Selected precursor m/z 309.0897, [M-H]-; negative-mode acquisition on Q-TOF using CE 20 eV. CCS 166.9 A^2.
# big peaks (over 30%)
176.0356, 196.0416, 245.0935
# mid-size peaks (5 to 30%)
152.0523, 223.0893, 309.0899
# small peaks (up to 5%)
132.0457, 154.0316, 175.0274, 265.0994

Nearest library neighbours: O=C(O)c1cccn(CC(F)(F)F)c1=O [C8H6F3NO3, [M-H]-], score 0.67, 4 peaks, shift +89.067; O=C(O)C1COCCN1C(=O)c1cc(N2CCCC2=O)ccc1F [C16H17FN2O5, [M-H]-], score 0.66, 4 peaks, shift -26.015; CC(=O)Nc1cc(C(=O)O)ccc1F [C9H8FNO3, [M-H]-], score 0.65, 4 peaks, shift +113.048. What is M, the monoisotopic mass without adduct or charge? 310.0965. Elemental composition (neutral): C14H15FN2O5. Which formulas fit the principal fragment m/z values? 265.0994 C13H14FN2O3-; 245.0935 C13H13N2O3-; 223.0893 C11H12FN2O2-; 196.0416 C9H7FNO3-; 176.0356 C9H6NO3-; 152.0523 C8H7FNO-; 132.0457 C8H6NO-. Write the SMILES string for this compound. CC(=O)Nc1cc(C(=O)N2CCOCC2C(=O)O)ccc1F.
